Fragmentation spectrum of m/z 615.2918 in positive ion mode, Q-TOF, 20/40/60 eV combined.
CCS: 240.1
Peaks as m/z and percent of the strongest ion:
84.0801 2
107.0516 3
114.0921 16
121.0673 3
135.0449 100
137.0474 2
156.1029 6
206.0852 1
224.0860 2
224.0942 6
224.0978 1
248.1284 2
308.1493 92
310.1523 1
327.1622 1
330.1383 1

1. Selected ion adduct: [2M+H]+
2. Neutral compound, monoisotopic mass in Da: 307.1420
3. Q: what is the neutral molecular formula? C16H21NO5
4. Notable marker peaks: 135.0449 = methylenedioxybenzyl or methoxybenzoyl
5. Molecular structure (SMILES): COc1cccc(C(=O)N(CCC(=O)O)C2CCOCC2)c1
